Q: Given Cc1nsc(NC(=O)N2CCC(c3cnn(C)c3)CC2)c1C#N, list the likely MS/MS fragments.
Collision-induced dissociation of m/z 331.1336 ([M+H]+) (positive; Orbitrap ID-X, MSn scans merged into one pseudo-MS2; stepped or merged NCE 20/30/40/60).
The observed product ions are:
Strong, > 30 % at m/z 84.0807 [C5H10N+], 95.0603 [C5H7N2+], 149.1073 [C9H13N2+], 164.0819 [C8H10N3O+], 166.0070 [C6H4N3OS+], 166.1339 [C9H16N3+], 192.1131 [C10H14N3O+], 331.1337 [C15H19N6OS+].
Medium, 5–30 % at m/z 55.0542 [C4H7+], 56.0130 [C2H2NO+], 56.0494 [C3H6N+], 81.0083, 107.0603 [C6H7N2+], 135.0917 [C8H11N2+], 147.0916 [C9H11N2+], 164.1182 [C9H14N3+].
